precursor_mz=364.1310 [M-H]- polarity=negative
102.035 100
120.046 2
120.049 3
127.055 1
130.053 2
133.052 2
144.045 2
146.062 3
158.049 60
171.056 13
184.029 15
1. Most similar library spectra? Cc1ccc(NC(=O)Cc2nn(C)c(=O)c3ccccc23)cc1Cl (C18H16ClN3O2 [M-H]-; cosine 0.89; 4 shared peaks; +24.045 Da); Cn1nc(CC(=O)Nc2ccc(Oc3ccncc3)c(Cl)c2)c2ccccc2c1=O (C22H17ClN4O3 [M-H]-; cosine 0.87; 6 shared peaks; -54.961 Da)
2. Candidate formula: C20H19N3O4
3. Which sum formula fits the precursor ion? C20H18N3O4-
4. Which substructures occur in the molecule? amide, benzene ring
5. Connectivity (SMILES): c1cc(NC(=O)Cc2nn(C)c(=O)c3ccccc23)cc2c1OCCCO2
6. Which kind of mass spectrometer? Bruker timsTOF Pro 2
7. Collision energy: 60 eV
8. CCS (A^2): 194.3
